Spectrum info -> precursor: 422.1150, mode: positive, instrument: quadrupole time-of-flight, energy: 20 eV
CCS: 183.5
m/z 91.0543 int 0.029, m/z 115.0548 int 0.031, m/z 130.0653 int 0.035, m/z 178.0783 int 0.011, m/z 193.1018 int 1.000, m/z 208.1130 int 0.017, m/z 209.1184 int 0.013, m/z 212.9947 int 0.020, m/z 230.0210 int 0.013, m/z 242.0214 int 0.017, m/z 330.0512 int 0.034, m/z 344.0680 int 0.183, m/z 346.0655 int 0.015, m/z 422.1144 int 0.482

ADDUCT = [M+H]+
NEUTRAL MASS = 421.1072
FORMULA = C20H18F3N3O2S
FRAGMENTS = 344.0680 C14H13F3N3O2S+, 130.0653 C9H8N+
NEUTRAL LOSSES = C6H6 (benzene) to 344.0680
DIAGNOSTIC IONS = 91.0543 = benzyl/tropylium
GROUPS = sulfonamide; benzene ring; pyrazole; trifluoromethyl
NAME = 4-phenyl-2-{[1-(2,2,2-trifluoroethyl)-1H-pyrazol-4-yl]sulfonyl}-1,2,3,4-tetrahydroisoquinoline
SMILES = O=S(=O)(c1cnn(CC(F)(F)F)c1)N1Cc2ccccc2C(c2ccccc2)C1
